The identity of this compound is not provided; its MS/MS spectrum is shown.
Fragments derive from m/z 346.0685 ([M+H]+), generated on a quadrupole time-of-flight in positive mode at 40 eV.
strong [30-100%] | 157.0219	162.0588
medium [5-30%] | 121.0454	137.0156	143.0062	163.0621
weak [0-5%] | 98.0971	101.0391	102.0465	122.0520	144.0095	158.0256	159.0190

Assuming [M+H]+, what neutral mass results? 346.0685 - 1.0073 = 345.0612 Da.
formula_candidates=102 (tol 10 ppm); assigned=C15H17ClFNO3S; error=+3.1 ppm; rdbe=7
Which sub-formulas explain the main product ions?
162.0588 C6H12NO2S+, loss of C9H6ClFO
157.0219 C8H7ClF+, loss of C7H11NO3S
143.0062 C7H5ClF+, loss of C8H13NO3S
137.0156 C8H6Cl+, loss of C7H12FNO3S
121.0454 C8H6F+, loss of C7H12ClNO3S
98.0971 C6H12N+, loss of C9H6ClFO3S
Formula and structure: C15H17ClFNO3S; C(Cc1ccc(Cl)c(F)c1)C(=O)N1CC2CS(=O)(=O)CC2C1
